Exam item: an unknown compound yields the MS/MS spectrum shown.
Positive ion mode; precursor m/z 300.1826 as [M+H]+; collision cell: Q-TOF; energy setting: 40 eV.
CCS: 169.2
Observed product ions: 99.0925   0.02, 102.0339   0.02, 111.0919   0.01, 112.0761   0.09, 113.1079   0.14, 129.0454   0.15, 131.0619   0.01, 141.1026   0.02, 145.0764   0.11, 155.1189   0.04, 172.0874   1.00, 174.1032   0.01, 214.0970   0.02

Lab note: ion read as [M+H]+, so M = 300.1826 - 1.0073 = 299.1753 Da.
Note: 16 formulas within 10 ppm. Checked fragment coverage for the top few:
C13H22FN5O2 -1.4 ppm, 20%
C16H21N5O +2.4 ppm, 100%
C8H25N7O3S +4.6 ppm, 72%
C8H25N7O3S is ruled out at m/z 174.1032, a fragment that C16H21N5O explains as C10H12N3+.
C16H21N5O was retained as the molecular formula: +2.4 ppm, RDBE 9, best fragment agreement.
Consistent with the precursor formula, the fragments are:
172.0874 C10H10N3+, loss of C6H12N2O
155.1189 C8H15N2O+, loss of C8H7N3
129.0454 C8H5N2+, loss of C8H17N3O
113.1079 C6H13N2+, loss of C10H9N3O
112.0761 C6H10NO+, loss of C10H12N4
Fragmentation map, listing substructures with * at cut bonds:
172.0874 *CCNc1cnc2ccccc2n1
155.1189 *CCN1CCN(C(C)=O)CC1
129.0454 *c1cnc2ccccc2n1
113.1079 *CCN1CCN(*)CC1
Note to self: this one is CC(=O)N1CCN(CCNc2cnc3ccccc3n2)CC1, C16H21N5O.
